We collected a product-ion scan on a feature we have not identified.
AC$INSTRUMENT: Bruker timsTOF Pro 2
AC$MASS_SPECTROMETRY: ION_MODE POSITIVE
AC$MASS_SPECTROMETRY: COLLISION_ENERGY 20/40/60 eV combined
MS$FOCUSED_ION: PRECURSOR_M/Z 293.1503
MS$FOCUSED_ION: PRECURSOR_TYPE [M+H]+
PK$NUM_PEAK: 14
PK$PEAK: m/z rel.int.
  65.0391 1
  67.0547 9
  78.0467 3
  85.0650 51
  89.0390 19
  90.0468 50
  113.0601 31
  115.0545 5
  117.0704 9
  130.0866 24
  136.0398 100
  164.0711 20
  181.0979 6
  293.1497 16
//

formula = C15H20N2O4
name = N-[1-(3-nitrophenyl)propyl]oxane-4-carboxamide
smiles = C(CC)(NC(=O)C1CCOCC1)c1cccc([N+](=O)[O-])c1
